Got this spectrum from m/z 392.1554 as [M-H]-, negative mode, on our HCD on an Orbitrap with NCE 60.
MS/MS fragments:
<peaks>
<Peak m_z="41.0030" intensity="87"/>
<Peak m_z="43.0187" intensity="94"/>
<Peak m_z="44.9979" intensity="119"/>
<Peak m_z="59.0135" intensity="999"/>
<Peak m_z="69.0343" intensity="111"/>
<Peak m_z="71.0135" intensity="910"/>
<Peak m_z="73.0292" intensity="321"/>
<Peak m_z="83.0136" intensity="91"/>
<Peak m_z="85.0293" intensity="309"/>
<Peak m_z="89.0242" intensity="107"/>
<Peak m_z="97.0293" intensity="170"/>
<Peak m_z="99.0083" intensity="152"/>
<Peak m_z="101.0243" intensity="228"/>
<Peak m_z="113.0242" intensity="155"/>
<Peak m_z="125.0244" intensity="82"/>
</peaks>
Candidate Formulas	C16H27NO10 (-2.1 ppm), C17H31NO5S2 (-4.3 ppm), C18H29F2NO2S2 (+4.8 ppm); 51 CHNOPSFCl formulas within 5 ppm
Formula	C16H27NO10
Fragments	113.0242 C5H5O3-, 101.0243 C4H5O3-, 99.0083 C4H3O3-, 97.0293 C5H5O2-, 85.0293 C4H5O2-, 73.0292 C3H5O2-, 71.0135 C3H3O2-, 59.0135 C2H3O2-
Class	Organooxygen compounds / Carbohydrates and carbohydrate conjugates
Smiles	CC(C)C(C#N)OC1OC(COC2OCC(O)(CO)C2O)C(O)C(O)C1O
